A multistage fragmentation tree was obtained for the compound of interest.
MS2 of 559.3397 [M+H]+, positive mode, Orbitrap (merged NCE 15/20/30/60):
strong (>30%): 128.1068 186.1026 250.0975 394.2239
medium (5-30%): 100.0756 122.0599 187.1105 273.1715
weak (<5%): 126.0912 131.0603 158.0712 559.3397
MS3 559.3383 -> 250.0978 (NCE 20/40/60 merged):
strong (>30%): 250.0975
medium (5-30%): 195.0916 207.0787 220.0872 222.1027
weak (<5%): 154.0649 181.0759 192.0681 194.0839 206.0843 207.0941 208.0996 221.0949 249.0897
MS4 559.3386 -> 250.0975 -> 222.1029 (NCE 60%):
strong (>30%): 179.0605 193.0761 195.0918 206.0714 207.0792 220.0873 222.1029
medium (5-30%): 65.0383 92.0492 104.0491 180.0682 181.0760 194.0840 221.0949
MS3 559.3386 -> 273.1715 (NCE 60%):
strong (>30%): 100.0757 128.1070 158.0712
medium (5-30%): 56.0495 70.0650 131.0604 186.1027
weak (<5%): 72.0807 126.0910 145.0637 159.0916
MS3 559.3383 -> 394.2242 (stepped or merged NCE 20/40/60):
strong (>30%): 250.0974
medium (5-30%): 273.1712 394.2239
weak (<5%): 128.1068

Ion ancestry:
C32H43N6O3+ -(C17H31N3O2)-> C15H12N3O+ -(CO)-> C14H12N3+
C32H43N6O3+ -(C17H22N2O2)-> C15H21N4O+
C32H43N6O3+ -(C10H15NO)-> C22H28N5O2+
Formula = C32H42N6O3
Smiles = Cc1ccc(CCCO)c(NCc2ccc3nc(NCCCN4CCOCC4)n(Cc4nc(C)ccc4O)c3c2)c1
